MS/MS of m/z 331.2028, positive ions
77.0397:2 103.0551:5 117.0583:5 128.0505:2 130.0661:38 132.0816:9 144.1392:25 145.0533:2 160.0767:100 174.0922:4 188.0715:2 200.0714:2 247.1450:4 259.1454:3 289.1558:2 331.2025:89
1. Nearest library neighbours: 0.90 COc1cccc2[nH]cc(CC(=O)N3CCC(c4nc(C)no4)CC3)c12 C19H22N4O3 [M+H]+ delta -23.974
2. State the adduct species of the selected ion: [M+H]+
3. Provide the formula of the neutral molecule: C19H26N2O3
4. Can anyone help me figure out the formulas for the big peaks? 160.0767 C10H10NO+, 144.1392 C8H18NO+, 130.0661 C9H8N+
5. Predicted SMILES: C1CC(N(C(=O)Cc2c[nH]c3cccc(OC)c23)C(C)C)CCO1
6. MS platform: Bruker timsTOF Pro 2
7. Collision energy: 20/40/60 eV combined
8. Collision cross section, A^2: 180.0
